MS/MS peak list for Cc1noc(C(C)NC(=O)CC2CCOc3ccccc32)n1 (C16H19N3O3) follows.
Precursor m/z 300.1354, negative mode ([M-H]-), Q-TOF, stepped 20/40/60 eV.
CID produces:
	147.081   100 [C10H11O-]
	300.136   63 [C16H18N3O3-]
	173.061   58 [C11H9O2-]
	85.041   57 [C3H5N2O-]
	190.088   42 [C11H12NO2-]
	259.109   38 [C14H15N2O3-]
	241.097   12 [C14H13N2O2-]
	216.101   6 [C13H14NO2-]
	145.066   6 [C10H9O-]
	112.027   5
	132.058   5 [C7H6N3-]
	109.040   4 [C5H5N2O-]
